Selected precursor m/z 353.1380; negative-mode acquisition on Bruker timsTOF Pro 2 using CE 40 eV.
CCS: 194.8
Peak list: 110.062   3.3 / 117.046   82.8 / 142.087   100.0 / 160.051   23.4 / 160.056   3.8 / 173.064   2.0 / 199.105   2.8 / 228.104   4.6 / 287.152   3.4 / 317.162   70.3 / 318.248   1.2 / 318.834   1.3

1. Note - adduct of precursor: [M+Cl]-
2. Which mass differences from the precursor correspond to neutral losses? ClH (hydrogen chloride) to 317.162
3. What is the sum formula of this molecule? C16H22N4O3
4. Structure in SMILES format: Cc1ncc(C(=O)NCC2(CO)COCC(C)N2C)cc1C#N
5. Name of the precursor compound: 5-cyano-N-{[(3S,5R)-3-(hydroxymethyl)-4,5-dimethylmorpholin-3-yl]methyl}-6-methylpyridine-3-carboxamide
